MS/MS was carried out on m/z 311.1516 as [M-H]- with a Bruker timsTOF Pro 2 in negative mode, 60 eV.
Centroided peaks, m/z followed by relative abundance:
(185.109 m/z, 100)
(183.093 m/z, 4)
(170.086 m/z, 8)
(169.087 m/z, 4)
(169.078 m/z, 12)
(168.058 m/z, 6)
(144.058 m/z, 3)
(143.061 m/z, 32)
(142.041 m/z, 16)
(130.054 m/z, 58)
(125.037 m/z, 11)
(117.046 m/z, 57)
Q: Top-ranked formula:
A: C17H20N4O2
Q: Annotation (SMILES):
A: Cc1cc(C(=O)NC(CC(C)C)c2nc3ccccc3[nH]2)on1
Q: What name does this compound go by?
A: N-[1-(1H-1,3-benzodiazol-2-yl)-3-methylbutyl]-3-methyl-1,2-oxazole-5-carboxamide
